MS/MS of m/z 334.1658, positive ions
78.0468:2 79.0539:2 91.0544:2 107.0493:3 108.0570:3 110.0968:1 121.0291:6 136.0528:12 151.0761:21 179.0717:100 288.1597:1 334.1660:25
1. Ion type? [M+H]+
2. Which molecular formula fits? C18H23NO5
3. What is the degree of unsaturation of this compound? 8
4. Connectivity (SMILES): COc1cc(C)c(C(=O)N2CC3CCCC3(C(=O)O)C2)cc1OC
5. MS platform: Bruker timsTOF Pro 2
6. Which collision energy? stepped 20/40/60 eV
7. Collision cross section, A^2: 180.0
